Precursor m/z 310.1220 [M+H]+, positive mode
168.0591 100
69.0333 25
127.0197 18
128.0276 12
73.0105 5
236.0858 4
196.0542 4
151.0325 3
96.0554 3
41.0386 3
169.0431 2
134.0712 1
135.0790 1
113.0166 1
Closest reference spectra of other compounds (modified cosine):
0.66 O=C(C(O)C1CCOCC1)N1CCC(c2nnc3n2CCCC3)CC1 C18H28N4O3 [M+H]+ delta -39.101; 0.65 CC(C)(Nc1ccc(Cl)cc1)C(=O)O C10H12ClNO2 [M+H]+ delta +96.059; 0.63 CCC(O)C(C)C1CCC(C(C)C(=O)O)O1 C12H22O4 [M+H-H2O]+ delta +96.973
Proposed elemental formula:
C14H19N3O3S
Calculated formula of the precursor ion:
C14H20N3O3S+
Top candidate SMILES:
CCOC(=O)C(CC)Sc1ccc(NC(=O)C2CC2)nn1
Instrument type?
Orbitrap ID-X
Collision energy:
60% (normalized)
